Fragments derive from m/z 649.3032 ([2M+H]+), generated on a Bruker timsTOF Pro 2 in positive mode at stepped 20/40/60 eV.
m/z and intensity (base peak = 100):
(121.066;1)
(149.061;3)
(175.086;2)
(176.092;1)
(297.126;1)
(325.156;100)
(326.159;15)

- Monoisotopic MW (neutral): 324.1474
- Formula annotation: C19H20N2O3
- Label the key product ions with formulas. 325.156 C19H21N2O3+, 149.061 C9H9O2+
- Which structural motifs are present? amide; lactam; benzene ring
- Suggested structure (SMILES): CCOc1cccc(C(=O)Nc2ccc3c(c2)CCC(=O)N3C)c1
